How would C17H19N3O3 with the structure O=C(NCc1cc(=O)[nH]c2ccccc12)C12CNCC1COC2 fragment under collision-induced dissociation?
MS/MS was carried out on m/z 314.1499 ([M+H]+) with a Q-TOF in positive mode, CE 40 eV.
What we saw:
strong (>30%): 111.045 130.066 175.087
medium (5-30%): 82.066 83.050 112.076 140.071 158.061
CCS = 179.0
